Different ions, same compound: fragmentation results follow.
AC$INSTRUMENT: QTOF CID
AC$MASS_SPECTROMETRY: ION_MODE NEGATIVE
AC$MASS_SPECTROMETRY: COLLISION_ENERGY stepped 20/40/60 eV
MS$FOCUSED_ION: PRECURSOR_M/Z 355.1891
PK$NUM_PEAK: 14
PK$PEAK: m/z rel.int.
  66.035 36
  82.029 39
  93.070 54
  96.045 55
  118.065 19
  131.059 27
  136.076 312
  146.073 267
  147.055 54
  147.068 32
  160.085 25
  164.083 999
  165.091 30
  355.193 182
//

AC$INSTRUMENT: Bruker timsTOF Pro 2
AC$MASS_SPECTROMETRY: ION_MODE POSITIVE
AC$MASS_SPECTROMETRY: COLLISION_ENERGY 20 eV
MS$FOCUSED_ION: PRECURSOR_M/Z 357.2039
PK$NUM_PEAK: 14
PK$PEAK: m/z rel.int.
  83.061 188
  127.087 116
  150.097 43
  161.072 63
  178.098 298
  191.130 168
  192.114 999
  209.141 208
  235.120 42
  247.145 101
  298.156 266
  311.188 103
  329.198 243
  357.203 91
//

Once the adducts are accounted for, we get 356.1964 from 355.1891 as [M-H]-, 356.1966 from 357.2039 as [M+H]+.
{"formula": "C18H24N6O2", "fragments": "from the [M+H]+ precursor, 329.198 C18H25N4O2+; 298.156 C17H20N3O2+; 209.141 C10H17N4O+; 192.114 C10H14N3O+; 178.098 C9H12N3O+", "smiles": "C#CCCC1(CCC(=O)NC2CCC(=O)N(C)C2c2nccn2C)N=N1"}
